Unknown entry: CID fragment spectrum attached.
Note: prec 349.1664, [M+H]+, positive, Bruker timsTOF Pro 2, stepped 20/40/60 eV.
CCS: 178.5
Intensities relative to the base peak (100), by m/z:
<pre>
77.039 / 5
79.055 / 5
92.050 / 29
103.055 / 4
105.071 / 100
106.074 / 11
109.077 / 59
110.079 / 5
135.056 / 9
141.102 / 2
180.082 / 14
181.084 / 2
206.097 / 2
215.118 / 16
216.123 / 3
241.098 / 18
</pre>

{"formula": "C20H20N4O2", "smiles": "Cc1ccc(Cn2cccc(NC(=O)NCc3ccccn3)c2=O)cc1", "name": "3-{1-[(4-methylphenyl)methyl]-2-oxo-1,2-dihydropyridin-3-yl}-1-[(pyridin-2-yl)methyl]urea"}
